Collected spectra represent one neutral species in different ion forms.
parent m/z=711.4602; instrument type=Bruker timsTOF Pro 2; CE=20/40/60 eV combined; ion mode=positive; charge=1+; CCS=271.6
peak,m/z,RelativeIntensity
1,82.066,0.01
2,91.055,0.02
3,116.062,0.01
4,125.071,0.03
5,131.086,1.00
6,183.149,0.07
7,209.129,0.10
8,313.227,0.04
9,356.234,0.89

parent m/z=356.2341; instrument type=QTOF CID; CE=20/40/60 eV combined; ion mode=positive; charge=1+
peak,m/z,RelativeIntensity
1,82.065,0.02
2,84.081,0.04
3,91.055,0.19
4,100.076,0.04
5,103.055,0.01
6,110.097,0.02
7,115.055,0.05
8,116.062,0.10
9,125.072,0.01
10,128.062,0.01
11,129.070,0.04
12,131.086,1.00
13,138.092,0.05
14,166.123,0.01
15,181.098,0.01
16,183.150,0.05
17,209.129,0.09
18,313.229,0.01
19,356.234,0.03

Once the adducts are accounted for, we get 355.2265 from 711.4602 as [2M+H]+, 355.2268 from 356.2341 as [M+H]+.
formula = C21H29N3O2
fragments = from the [M+H]+ precursor, 209.129 C11H17N2O2+; 138.092 C8H12NO+; 131.086 C10H11+; 116.062 C9H8+; 91.055 C7H7+
smiles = C1CC1c1ccc(CNC(=O)N2CCC(N3CCCCC3=O)CC2)cc1
